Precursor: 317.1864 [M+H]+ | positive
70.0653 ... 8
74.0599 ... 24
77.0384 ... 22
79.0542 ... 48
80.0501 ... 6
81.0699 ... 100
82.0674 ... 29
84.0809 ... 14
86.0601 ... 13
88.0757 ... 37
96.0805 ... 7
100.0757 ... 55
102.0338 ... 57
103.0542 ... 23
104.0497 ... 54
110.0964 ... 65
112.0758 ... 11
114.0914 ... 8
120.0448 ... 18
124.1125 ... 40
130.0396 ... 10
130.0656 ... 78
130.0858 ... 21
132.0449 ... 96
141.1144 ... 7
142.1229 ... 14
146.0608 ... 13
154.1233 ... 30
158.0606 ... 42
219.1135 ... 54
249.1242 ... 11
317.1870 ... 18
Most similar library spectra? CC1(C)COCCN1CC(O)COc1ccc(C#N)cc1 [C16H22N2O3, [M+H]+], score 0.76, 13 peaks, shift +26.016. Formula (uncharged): C18H24N2O3. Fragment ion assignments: 219.1135 C12H15N2O2+, 132.0449 C8H6NO+, 130.0656 C9H8N+, 110.0964 C7H12N+, 104.0497 C7H6N+, 102.0338 C7H4N+, 100.0757 C5H10NO+, 81.0699 C6H9+. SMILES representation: N#Cc1ccc(OCC(O)CN2CCOCC3(CCC3)C2)cc1. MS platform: Bruker timsTOF Pro 2. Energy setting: 40 eV. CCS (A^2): 182.1.
